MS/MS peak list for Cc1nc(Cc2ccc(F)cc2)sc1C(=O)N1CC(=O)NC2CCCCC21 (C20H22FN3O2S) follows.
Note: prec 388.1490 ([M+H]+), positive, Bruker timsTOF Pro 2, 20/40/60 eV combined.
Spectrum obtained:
70.9950 30
81.0699 51 C6H9+
98.0966 57 C6H12N+
109.0451 197 C7H6F+
110.0968 27 C7H12N+
112.0218 173 C5H6NS+
123.0920 21 C7H11N2+
125.1077 22 C7H13N2+
151.0870 21 C8H11N2O+
152.0942 24 C8H12N2O+
153.0173 34
153.1027 39 C8H13N2O+
162.0719 27
206.0438 114 C11H9FNS+
208.0532 25 C9H10N3OS+
234.0389 534 C12H9FNOS+
236.0374 38
263.0643 22 C13H12FN2OS+
388.1494 999 C20H23FN3O2S+
Collision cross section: 199.1
